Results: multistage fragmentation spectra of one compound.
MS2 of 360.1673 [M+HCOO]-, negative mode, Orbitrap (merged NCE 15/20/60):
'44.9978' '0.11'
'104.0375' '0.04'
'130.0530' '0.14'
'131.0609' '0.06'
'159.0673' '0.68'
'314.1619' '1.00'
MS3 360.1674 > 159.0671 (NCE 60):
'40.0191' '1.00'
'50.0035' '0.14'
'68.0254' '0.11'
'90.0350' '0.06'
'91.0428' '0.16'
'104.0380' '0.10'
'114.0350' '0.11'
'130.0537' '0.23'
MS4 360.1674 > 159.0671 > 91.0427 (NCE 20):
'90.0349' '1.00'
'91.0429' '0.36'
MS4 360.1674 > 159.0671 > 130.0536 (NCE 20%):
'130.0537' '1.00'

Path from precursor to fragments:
C17H22N5O4- -(C9H15NO4)-> C8H7N4- -(C2H2N3)-> C6H5N-
C17H22N5O4- -(C9H15NO4)-> C8H7N4- -(HN2)-> C8H6N2-
1. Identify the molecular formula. C16H21N5O2
2. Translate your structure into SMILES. COCCC1(CNC(=O)Nc2cccc(-n3ccnn3)c2)CC1
